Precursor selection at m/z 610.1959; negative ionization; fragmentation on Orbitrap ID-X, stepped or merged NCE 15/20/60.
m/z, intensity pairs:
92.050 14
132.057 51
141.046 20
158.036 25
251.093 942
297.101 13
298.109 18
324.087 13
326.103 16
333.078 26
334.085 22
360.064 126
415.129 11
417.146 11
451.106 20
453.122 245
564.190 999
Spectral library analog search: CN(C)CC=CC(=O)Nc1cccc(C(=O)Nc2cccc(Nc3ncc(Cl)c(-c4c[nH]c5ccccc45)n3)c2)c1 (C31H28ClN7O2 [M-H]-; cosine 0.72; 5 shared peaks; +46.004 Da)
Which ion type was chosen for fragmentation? [M+HCOO]-
Monoisotopic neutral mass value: 565.1993
What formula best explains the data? C31H28ClN7O2
Assign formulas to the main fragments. 564.190 C31H27ClN7O2-, 453.122 C25H18ClN6O-
Structure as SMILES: CN(C)CC=CC(=O)Nc1ccc(C(=O)Nc2cccc(Nc3ncc(Cl)c(-c4c[nH]c5ccccc45)n3)c2)cc1
Q: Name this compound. THZ1
